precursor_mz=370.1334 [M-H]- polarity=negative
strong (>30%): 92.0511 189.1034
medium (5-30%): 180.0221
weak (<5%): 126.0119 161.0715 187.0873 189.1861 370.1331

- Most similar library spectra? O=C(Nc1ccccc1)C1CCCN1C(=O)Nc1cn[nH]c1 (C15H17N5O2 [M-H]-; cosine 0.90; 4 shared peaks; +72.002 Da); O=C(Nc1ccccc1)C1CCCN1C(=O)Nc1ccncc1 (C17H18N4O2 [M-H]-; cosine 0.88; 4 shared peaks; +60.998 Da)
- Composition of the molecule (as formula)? C20H22ClN3O2
- Elemental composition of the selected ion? C20H21ClN3O2-
- Fragmentation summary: 189.1034 C11H13N2O-, 180.0221 C9H7ClNO-, 161.0715 C9H9N2O-, 126.0119 C6H5ClN-, 92.0511 C6H6N-
- Structure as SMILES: O=C(CCN1CCCC1C(=O)Nc1ccccc1)Nc1cccc(Cl)c1
- Annotated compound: 1-{2-[(3-chlorophenyl)carbamoyl]ethyl}-N-phenylpyrrolidine-2-carboxamide
- Instrument: Bruker timsTOF Pro 2
- Which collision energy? 20/40/60 eV combined
- CCS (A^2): 190.0
